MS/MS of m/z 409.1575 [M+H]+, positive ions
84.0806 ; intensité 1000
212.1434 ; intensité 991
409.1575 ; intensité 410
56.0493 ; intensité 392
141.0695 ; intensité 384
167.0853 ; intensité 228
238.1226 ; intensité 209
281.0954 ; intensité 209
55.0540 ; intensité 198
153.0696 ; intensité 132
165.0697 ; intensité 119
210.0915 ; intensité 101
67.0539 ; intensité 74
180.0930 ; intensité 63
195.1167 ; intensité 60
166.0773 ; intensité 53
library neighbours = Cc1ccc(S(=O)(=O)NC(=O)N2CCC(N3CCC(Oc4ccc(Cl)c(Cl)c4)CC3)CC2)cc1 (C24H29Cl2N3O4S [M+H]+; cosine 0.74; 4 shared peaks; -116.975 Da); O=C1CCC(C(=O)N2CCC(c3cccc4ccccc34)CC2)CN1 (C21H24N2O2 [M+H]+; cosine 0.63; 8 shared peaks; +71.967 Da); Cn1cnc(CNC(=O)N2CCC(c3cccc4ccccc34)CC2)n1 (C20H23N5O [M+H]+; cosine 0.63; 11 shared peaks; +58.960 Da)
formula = C23H24N2O3S
smiles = CS(=O)(=O)c1cccc(NC(=O)N2CCC(c3cccc4ccccc34)CC2)c1
instrument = Orbitrap ID-X
collision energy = stepped or merged NCE 20/30/60
